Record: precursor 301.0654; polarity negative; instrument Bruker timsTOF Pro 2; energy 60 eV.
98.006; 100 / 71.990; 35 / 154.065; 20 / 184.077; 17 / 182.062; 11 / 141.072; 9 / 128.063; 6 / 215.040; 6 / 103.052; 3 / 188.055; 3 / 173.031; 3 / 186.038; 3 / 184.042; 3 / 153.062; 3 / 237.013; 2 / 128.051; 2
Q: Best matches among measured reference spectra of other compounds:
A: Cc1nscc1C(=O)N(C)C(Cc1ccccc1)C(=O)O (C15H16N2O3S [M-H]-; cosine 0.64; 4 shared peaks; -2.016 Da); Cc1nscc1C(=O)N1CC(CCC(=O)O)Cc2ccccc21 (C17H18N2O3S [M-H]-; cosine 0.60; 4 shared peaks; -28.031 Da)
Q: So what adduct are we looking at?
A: [M-H]-
Q: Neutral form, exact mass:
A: 302.0725
Q: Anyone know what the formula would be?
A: C15H14N2O3S
Q: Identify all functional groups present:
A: carboxylic acid; amide; benzene ring
Q: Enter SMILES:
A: Cc1nscc1C(=O)N1Cc2ccccc2CC1C(=O)O
